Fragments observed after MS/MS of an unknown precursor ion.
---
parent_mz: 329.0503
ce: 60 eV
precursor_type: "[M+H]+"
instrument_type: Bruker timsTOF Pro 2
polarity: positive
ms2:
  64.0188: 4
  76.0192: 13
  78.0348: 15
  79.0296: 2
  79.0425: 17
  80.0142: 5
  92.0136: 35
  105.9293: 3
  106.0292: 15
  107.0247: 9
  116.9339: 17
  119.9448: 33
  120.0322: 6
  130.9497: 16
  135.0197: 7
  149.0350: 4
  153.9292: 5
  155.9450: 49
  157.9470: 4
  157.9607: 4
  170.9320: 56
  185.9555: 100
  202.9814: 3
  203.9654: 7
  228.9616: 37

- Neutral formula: C13H17BrN2O3
- Annotated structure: COc1cc(NC(=O)C(C)(OC)C2CC2)ncc1Br
